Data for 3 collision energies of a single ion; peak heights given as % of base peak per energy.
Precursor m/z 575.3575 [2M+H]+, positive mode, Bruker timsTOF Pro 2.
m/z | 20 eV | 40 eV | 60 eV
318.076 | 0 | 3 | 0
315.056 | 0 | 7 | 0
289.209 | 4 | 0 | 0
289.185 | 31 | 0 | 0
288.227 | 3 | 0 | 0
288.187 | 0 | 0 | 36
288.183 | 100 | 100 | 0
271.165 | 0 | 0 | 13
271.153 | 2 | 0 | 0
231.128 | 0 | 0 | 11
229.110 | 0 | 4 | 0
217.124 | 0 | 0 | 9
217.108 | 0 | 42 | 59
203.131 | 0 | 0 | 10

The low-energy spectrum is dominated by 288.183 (C15H22N5O+), the high-energy spectrum by 217.108 (C11H13N4O+).
Chemical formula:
C15H21N5O
Structure, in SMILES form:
O=C(c1cc(C)nc2c1cnn2C)N1CCNC(C)(C)C1
